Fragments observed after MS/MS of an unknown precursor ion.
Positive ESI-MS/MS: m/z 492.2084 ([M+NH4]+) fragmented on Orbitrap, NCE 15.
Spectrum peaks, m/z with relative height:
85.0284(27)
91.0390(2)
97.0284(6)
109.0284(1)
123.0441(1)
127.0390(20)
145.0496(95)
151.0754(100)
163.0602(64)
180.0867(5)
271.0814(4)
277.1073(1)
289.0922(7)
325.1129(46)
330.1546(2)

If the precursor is [M+NH4]+, then M = 492.2084 - 18.0338 = 474.1746 Da.
The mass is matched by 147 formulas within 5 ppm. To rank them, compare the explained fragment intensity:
C17H27ClN8O6 +0.8 ppm, 100%
C16H27N8O7P +1.1 ppm, 100%
C21H30O12 +1.8 ppm, 100%
C20H28F2N4O5S -0.6 ppm, 98%
C18H30F3N2O7P +0.6 ppm, 98%
Coverage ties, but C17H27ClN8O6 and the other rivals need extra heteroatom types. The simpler C21H30O12 is right (+1.8 ppm; RDBE 7).
Working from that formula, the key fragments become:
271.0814 C12H15O7+, loss of C9H19NO5
163.0602 C6H11O5+, loss of C15H23NO7
151.0754 C9H11O2+, loss of C12H23NO10
145.0496 C6H9O4+, loss of C15H25NO8
127.0390 C6H7O3+, loss of C15H27NO9
97.0284 C5H5O2+, loss of C16H29NO10
85.0284 C4H5O2+, loss of C17H29NO10
Substructures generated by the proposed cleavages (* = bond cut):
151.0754 *Oc1ccc(CC=C)cc1O*
Thus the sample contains 3,4-Dihydroxyallylbenzene 3,4-di-O-glucoside (C21H30O12), drawn as OCC1OC(Oc2ccc(CC=C)cc2OC2OC(CO)C(O)C(O)C2O)C(O)C(O)C1O.
How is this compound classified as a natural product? Shikimates and Phenylpropanoids; Phenylpropanoids (C6-C3)
